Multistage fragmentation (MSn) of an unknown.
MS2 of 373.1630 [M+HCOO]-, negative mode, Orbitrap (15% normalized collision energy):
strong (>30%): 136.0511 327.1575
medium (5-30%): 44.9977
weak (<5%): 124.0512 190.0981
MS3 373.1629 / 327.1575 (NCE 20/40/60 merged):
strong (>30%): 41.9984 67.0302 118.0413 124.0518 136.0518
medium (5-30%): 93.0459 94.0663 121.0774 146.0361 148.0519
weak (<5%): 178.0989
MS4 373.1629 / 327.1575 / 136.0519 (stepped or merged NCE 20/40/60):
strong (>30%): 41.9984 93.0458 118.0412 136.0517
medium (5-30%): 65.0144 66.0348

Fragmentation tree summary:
C17H21N6O4-, minus CH2O2 gives C16H19N6O2-, minus C10H13N3O gives C6H6N3O-
{"formula": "C16H20N6O2", "smiles": "CNC(=O)c1ccn(C2CCCN(c3ccncc3C(N)=O)C2)n1"}
